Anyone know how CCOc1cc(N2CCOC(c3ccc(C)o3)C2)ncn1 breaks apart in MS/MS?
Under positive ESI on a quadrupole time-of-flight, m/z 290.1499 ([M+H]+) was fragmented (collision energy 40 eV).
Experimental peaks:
strong [> 30 %]: [94.029 / 138.067 / 166.062 / 180.077 / 262.119]
medium [5–30 %]: [83.050 / 110.072 / 111.056 / 121.040 / 124.052 / 138.030 / 152.080 / 162.067 / 174.066 / 190.088 / 218.091]
Ion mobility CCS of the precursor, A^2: 168.6
